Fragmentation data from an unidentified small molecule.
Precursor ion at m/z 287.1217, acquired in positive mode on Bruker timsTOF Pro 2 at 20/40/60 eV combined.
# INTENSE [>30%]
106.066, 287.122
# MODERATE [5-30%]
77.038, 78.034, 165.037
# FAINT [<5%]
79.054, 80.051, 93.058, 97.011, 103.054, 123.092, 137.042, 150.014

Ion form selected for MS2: [M+H]+. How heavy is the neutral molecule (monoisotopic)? 286.1140. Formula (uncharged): C16H18N2OS. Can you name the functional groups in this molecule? amide, pyridine, thiophene. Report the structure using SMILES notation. Cc1ccc(C2CC2C(=O)NCCc2cccnc2)s1. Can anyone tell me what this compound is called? 2-(5-methylthiophen-2-yl)-N-[2-(pyridin-3-yl)ethyl]cyclopropane-1-carboxamide.
